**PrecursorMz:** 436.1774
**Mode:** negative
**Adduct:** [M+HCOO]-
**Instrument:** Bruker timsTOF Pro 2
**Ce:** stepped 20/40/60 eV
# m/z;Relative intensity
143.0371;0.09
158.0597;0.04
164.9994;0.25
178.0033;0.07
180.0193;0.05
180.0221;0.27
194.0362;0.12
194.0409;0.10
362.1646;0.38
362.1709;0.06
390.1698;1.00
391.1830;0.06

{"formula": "C19H26ClN5O2", "name": "2-[4-(2-chloro-5-methoxyphenyl)-1H-1,2,3-triazol-1-yl]-N-[1-(propan-2-yl)piperidin-4-yl]acetamide", "smiles": "COc1ccc(Cl)c(-c2cn(CC(=O)NC3CCN(C(C)C)CC3)nn2)c1"}
